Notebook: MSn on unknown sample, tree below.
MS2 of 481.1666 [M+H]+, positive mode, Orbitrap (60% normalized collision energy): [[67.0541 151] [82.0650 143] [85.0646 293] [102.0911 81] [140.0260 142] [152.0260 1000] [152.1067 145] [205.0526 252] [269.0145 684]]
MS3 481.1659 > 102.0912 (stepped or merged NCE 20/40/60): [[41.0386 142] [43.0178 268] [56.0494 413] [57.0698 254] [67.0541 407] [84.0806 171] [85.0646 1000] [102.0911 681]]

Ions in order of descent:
C22H30ClN4O4S+ -(C17H18ClN3O3S)-> C5H12NO+
{"formula": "C22H29ClN4O4S", "name": "1-{[1-(4-CHLOROPHENYL)-3,5-DIMETHYL-1H-PYRAZOL-4-YL]SULFONYL}-N-[(OXOLAN-2-YL)METHYL]PIPERIDINE-4-CARBOXAMIDE", "smiles": "Cc1nn(-c2ccc(Cl)cc2)c(C)c1S(=O)(=O)N1CCC(C(=O)NCC2CCCO2)CC1"}
